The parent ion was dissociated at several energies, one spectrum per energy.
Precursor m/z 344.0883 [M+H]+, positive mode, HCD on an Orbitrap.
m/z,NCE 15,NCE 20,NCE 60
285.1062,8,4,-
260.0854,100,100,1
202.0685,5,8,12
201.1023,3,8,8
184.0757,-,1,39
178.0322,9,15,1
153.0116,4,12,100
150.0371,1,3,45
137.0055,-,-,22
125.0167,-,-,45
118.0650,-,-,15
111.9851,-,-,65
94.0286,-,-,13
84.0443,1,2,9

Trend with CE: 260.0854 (C13H14N3OS+) dominant early, 153.0116 (C6H5N2OS+) dominant late.
formula	C17H17N3OS2
smiles	CC1=C(C(=O)Nc2ccccc2C)C(c2cccs2)NC(=S)N1
